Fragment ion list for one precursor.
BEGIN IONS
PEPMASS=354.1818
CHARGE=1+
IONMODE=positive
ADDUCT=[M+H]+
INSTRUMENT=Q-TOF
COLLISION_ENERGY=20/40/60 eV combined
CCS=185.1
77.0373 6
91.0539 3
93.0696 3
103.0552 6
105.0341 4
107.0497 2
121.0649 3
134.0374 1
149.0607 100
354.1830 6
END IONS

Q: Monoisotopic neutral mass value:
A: 353.1739
Q: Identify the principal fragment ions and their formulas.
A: 149.0607 C9H9O2+, 105.0341 C7H5O+, 103.0552 C8H7+, 93.0696 C7H9+, 91.0539 C7H7+, 77.0373 C6H5+
Q: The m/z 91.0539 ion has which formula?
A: C7H7+
Q: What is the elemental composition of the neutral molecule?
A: C20H23N3O3
Q: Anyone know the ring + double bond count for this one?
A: 11
Q: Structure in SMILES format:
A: CN1C(=O)CC(CNCc2cccc3c2OCCO3)C1c1cccnc1
